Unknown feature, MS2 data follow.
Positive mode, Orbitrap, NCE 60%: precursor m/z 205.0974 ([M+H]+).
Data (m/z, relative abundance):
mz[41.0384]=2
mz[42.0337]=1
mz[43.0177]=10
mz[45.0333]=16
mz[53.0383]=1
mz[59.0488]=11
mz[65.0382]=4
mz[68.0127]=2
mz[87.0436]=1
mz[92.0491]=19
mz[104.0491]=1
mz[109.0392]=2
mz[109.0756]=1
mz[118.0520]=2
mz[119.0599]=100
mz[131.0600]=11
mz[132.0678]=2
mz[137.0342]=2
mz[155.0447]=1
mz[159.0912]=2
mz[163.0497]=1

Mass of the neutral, [M+H]+ basis: 205.0974 - 1.0073 = 204.0901 Da
Against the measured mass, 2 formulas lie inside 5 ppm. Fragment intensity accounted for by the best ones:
C11H12N2O2 +1.2 ppm, 99%
C8H13FN2O3 -4.4 ppm, 25%
The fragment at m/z 159.0912 argues against C8H13FN2O3, since only C11H12N2O2 gives a fit, namely C10H11N2+.
C11H12N2O2 was retained as the molecular formula: +1.2 ppm, RDBE 7, best fragment agreement.
Sub-formulas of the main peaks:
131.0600 C8H7N2+, loss of C3H6O2
119.0599 C7H7N2+, loss of C4H6O2
59.0488 C3H7O+, loss of C8H6N2O
45.0333 C2H5O+, loss of C9H8N2O
43.0177 C2H3O+, loss of C9H10N2O
What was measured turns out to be CC(Cn1cnc2ccccc21)C(=O)O, i.e. C11H12N2O2.
